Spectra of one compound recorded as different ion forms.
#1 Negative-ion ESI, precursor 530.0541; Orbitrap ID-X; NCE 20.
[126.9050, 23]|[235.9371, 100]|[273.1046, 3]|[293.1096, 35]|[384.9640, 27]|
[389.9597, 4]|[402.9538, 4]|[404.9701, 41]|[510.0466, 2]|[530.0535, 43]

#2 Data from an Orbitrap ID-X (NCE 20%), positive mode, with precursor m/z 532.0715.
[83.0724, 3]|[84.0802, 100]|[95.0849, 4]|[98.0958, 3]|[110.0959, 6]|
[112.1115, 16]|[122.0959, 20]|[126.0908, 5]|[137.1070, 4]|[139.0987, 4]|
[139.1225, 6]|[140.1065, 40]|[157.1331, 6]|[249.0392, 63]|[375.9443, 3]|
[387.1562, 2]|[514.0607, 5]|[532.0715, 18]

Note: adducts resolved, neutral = 531.0614 from 530.0541 as [M-H]-, 531.0642 from 532.0715 as [M+H]+.
What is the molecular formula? C21H21F3IN3O2
Dominant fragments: from the [M-H]- precursor, 404.9701 C17H8F2IN2-; 402.9538 C17H6F2IN2-; 273.1046 C15H14FN2O2-; 235.9371 C6H4FIN-; 126.9050 I-
Translate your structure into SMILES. O=C(c1ccc(F)c(F)c1Nc1ccc(I)cc1F)N1CC(O)(C2CCCCN2)C1
What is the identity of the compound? Cobimetinib
